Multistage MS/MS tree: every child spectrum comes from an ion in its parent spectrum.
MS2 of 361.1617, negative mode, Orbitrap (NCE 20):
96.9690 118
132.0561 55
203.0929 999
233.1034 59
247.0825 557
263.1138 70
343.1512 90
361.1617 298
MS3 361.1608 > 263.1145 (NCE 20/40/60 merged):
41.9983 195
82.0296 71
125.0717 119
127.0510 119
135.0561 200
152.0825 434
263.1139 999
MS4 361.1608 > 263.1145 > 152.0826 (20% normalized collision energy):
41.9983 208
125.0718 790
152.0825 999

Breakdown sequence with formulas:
C16H21N6O4- -(C4H6N2O)-> C12H15N4O3- -(C5H5NO2)-> C7H10N3O-
Question: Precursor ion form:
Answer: [M-H]-
Question: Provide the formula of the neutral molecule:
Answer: C16H22N6O4
Question: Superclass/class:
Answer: Organic acids and derivatives > Carboxylic acids and derivatives > Amino acids, peptides, and analogues
Question: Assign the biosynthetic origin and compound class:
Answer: Amino acids and Peptides; Small peptides; Tripeptides
Question: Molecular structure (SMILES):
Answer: O=C1CCC(C(=O)NC(Cc2cnc[nH]2)C(=O)N2CCCC2C(N)=O)N1
Question: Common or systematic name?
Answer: protirelin
Question: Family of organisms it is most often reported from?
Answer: Hominidae
